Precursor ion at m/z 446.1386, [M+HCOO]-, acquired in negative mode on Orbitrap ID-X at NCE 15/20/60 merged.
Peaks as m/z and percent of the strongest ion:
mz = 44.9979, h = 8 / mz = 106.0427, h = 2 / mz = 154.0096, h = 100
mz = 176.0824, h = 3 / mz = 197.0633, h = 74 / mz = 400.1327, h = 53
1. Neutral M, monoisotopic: 401.1409
2. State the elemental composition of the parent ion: C21H24N3O6S-
3. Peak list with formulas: 400.1327 C20H22N3O4S-, 197.0633 C10H13O2S-
4. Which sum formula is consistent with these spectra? C20H23N3O4S
5. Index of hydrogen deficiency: 11
6. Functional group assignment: amide; sulfone; benzene ring; furan; pyrazole
7. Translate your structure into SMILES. CC(C)S(=O)(=O)c1ccc(CC(=O)NCc2ccc(-c3ccnn3C)o2)cc1
